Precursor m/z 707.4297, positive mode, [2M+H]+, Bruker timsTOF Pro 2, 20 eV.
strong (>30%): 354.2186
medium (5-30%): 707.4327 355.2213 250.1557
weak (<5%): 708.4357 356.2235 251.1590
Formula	C21H27N3O2
Fragments	354.2186 C21H28N3O2+, 250.1557 C13H20N3O2+
Smiles	O=C(c1cccc(NC(=O)CNC(C)c2ccccc2)c1)N(CC)CC
